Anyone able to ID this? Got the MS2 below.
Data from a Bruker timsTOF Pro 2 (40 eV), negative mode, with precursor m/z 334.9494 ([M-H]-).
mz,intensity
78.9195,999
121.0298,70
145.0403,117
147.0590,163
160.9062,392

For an [M-H]- ion, the uncharged species has mass 334.9494 + 1.0073 = 335.9567 Da.
The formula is C13H9BrN2O2S (-0.4 ppm, RDBE 10).
Annotated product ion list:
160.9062 C4H2BrS-, loss of C9H6N2O2
145.0403 C8H5N2O-, loss of C5H3BrOS
78.9195 Br-, loss of C13H8N2O2S; bromide
Record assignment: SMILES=O=C1CN(C(=O)c2ccc(Br)s2)c2ccccc2N1; formula=C13H9BrN2O2S
